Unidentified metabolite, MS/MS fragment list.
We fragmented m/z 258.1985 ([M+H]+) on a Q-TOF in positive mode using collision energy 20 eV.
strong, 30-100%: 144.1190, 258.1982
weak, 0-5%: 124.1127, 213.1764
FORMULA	C13H24FN3O
SMILES	NC(=O)C1CCCN1C1CCN(CCCF)CC1
